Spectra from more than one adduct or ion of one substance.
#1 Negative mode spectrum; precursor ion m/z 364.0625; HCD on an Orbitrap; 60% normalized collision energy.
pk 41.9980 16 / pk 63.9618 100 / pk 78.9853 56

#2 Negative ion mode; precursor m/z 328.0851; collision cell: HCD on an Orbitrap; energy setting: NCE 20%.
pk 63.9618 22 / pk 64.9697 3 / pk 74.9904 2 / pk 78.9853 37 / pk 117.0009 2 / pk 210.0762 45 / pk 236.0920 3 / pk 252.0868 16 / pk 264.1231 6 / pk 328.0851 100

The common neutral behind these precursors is 329.0931 from 364.0625 as [M+Cl]-; 329.0924 from 328.0851 as [M-H]-.
So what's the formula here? C14H19NO6S. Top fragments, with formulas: from the [M+Cl]- precursor, 78.9853 CH3O2S-, 63.9618 O2S-, 41.9980 CNO-. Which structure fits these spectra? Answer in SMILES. COc1cc(C(=O)NC2CCS(=O)(=O)C2)cc(OC)c1OC.
